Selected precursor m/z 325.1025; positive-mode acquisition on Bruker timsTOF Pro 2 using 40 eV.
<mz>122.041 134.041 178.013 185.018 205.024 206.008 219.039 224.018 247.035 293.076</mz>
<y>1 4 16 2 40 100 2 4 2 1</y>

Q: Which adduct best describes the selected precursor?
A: [M+H]+
Q: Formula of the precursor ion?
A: C15H18FN2O3S+
Q: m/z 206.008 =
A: C10H5FNOS+
Q: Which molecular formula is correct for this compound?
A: C15H17FN2O3S
Q: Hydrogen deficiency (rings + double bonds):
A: 8
Q: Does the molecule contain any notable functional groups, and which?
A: amide; alcohol; methoxy; benzene ring; thiazole; aryl fluoride
Q: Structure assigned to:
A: 2-(2-fluorophenyl)-N-(1-hydroxy-4-methoxybutan-2-yl)-1,3-thiazole-4-carboxamide
Q: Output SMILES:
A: c1sc(-c2ccccc2F)nc1C(=O)NC(CO)CCOC
